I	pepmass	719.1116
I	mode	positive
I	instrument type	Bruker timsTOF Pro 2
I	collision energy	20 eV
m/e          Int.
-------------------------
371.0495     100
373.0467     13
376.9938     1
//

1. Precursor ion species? [2M+Na]+
2. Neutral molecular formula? C16H16N2O3S2
3. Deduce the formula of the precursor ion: C32H32N4NaO6S4+
4. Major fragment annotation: 371.0495 C16H16N2NaO3S2+
